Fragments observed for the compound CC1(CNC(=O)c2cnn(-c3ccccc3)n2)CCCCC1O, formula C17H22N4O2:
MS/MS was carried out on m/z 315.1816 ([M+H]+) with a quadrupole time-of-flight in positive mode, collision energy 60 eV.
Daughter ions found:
strong (>30%): 117.045 172.051
medium (5-30%): 77.039 81.071 89.039 90.036 116.050
weak (<5%): 67.055 79.055 109.102 145.040
CCS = 179.9
